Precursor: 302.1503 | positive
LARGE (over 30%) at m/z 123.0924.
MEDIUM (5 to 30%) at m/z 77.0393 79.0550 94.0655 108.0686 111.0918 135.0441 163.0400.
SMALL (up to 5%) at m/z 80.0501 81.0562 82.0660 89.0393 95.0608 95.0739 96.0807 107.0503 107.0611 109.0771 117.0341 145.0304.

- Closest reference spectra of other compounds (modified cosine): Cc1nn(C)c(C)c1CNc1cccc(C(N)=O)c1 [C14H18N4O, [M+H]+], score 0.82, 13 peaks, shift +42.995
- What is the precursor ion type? [M+H]+
- Formula: C16H19N3O3
- Which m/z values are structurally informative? 77.0393 = phenyl
- Assigned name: 2-methyl-5-{[(1,3,5-trimethyl-1H-pyrazol-4-yl)methyl]carbamoyl}benzoic acid
- Structure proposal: Cc1ccc(C(=O)NCc2c(C)nn(C)c2C)cc1C(=O)O
- Instrument: Bruker timsTOF Pro 2
- CE: 60 eV
- CCS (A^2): 179.2
